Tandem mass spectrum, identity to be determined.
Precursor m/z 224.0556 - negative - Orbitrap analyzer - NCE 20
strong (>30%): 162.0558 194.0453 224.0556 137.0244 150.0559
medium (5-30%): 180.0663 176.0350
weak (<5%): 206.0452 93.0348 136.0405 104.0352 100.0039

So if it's [M-H]-, the molecule itself is 224.0556 + 1.0073 = 225.0629 Da.
5 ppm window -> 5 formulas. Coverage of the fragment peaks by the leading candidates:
C5H12ClN5O3 0.0 ppm, 55%
C11H12FNOS +2.3 ppm, 1%
C8H13F2NO2S -2.8 ppm, 50%
C10H11NO5 -3.8 ppm, 100%
Note: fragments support C10H11NO5 best. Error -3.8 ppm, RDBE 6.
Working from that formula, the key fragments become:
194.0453 C9H8NO4-, loss of formaldehyde (CH2O)
180.0663 C9H10NO3-, loss of carbon dioxide (CO2)
176.0350 C9H6NO3-, loss of CH4O2
162.0558 C9H8NO2-, loss of CH2O3
150.0559 C8H8NO2-, loss of C2H2O3
Observed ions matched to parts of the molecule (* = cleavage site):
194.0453 *C(NC(=O)c1ccccc1O)C(=O)O
180.0663 *C(CO)NC(=O)c1ccccc1O
150.0559 *C(*)NC(=O)c1ccccc1O
Predicted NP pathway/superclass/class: Amino acids and Peptides; Small peptides; Dipeptides
This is Madurastatin B2 (C10H11NO5): O=C(NC(CO)C(=O)O)c1ccccc1O
